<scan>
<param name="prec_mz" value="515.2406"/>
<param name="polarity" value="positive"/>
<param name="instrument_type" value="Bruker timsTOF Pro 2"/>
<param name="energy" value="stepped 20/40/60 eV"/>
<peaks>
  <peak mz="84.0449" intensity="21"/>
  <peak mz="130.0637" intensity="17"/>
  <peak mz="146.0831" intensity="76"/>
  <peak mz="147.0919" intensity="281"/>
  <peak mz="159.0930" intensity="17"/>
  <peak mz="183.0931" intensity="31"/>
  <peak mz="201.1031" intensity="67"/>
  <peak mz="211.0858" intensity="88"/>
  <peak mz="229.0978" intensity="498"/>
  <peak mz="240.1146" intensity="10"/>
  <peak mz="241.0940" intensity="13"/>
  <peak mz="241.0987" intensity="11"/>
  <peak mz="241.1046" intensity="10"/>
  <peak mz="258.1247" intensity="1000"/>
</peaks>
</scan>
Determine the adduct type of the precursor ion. [2M+H]+
Molecular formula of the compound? C14H15N3O2
Moieties: amide; lactam; benzene ring; indole
SMILES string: Cc1cc2cc(NC(=O)C3CNC(=O)C3)ccc2[nH]1
